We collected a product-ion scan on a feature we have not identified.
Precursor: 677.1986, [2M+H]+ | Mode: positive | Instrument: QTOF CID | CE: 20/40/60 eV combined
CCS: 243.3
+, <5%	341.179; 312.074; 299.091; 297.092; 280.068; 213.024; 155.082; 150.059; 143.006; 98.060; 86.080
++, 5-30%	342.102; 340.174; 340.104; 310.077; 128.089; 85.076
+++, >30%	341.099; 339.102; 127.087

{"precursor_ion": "C30H33Cl2F2N8O4+", "formula": "C15H16ClFN4O2", "groups": "amide, primary amine, benzene ring, pyrrolidine, aryl fluoride, aryl chloride", "smiles": "CC(=O)N1CCC(N)(c2nc(Cc3cccc(Cl)c3F)no2)C1", "name": "1-(3-amino-3-{3-[(3-chloro-2-fluorophenyl)methyl]-1,2,4-oxadiazol-5-yl}pyrrolidin-1-yl)ethan-1-one"}
